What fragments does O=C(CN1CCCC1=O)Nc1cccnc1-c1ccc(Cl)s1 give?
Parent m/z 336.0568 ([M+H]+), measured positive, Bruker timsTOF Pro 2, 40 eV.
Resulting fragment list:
peak 236.989 I=29 = C10H6ClN2OS+
peak 211.010 I=388 = C9H8ClN2S+
peak 187.033 I=59 = C10H7N2S+
peak 176.041 I=26 = C9H8N2S+
peak 98.061 I=999 = C5H8NO+
peak 70.066 I=54 = C4H8N+
